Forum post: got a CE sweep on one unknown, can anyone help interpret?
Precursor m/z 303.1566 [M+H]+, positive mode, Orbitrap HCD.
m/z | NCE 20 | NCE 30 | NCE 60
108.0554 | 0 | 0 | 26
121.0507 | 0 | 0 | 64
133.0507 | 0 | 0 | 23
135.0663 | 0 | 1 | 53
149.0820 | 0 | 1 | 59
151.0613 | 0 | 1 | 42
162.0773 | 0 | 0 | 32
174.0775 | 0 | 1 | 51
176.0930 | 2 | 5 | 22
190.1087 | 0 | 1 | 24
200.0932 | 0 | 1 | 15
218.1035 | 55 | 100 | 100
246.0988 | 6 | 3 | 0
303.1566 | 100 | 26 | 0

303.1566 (C14H19N6O2+) rules the low-energy spectrum, and 218.1035 (C10H12N5O+) rules the high-energy one.
What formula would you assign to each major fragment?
218.1035 C10H12N5O+, 200.0932 C10H10N5+, 190.1087 C9H12N5+, 176.0930 C8H10N5+, 174.0775 C8H8N5+, 162.0773 C7H8N5+, 135.0663 C6H7N4+, 133.0507 C6H5N4+
What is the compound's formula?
C14H18N6O2
Structure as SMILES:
n1nc(C)n2ccnc(N3CCOC(C(=O)NC4CC4)C3)c12
